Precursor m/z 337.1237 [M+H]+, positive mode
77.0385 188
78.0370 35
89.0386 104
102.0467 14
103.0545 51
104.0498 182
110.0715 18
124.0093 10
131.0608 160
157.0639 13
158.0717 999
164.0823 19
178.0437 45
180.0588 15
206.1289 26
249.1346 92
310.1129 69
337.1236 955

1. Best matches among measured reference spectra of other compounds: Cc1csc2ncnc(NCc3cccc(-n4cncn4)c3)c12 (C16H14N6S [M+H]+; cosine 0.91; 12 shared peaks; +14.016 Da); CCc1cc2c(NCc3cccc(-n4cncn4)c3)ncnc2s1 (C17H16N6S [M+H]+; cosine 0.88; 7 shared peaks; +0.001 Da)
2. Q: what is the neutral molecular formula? C17H16N6S
3. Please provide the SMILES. CCc1nc(NCc2cccc(-n3cncn3)c2)c2ccsc2n1
4. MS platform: Bruker timsTOF Pro 2
5. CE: stepped 20/40/60 eV
6. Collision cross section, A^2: 184.1
